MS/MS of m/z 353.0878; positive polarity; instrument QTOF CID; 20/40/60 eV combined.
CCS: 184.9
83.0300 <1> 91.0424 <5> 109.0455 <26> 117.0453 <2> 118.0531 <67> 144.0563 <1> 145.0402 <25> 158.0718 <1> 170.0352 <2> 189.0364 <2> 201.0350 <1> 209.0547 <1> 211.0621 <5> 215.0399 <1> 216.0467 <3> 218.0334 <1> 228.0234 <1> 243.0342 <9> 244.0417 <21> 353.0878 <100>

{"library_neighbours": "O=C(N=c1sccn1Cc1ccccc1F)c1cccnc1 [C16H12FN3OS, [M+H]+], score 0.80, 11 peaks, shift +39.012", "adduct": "[M+H]+", "formula": "C18H13FN4OS", "fragments": "244.0417 C11H8N4OS+; 243.0342 C11H7N4OS+; 145.0402 C8H5N2O+; 118.0531 C7H6N2+; 109.0455 C7H6F+", "diagnostic_ions": "109.0455 = fluorobenzyl", "smiles": "O=C(N=c1sccn1Cc1ccccc1F)c1c[nH]c2ncccc12", "name": "N-{3-[(2-fluorophenyl)methyl]-2,3-dihydro-1,3-thiazol-2-ylidene}-1H-pyrrolo[2,3-b]pyridine-3-carboxamide"}
